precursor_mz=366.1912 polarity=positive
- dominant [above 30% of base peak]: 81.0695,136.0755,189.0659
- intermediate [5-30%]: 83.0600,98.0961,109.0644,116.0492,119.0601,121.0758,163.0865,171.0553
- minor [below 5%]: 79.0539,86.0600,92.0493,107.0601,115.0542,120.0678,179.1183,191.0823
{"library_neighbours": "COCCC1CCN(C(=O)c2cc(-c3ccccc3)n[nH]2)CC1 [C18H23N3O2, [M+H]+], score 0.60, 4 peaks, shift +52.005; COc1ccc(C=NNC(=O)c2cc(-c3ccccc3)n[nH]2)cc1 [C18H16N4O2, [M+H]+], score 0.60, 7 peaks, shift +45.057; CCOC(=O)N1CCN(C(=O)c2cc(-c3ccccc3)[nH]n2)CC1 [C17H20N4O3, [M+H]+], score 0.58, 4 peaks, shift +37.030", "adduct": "[M+H]+", "candidate_formulas": "C20H23N5O2 (-3.4 ppm), C14H27F4NO5 (+3.8 ppm), C13H28F4N3O2P (-4.4 ppm); 21 CHNOPSFCl formulas within 5 ppm", "formula": "C20H23N5O2", "fragments": "189.0659 C10H9N2O2+; 171.0553 C10H7N2O+; 163.0865 C9H11N2O+; 136.0755 C8H10NO+; 81.0695 C6H9+", "instrument": "Orbitrap ID-X", "collision_energy": "NCE 60%"}
